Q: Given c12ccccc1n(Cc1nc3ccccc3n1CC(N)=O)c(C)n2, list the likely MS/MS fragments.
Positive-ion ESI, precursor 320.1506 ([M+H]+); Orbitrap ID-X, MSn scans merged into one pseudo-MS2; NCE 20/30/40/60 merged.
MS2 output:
51.023 [13]
53.039 [2]
65.038 [7]
77.038 [17]
92.049 [5]
95.049 [17]
104.049 [23]
105.045 [5]
131.060 [100]
133.076 [15]
143.060 [2]
160.087 [37]
171.055 [2]
188.082 [29]
320.151 [37]
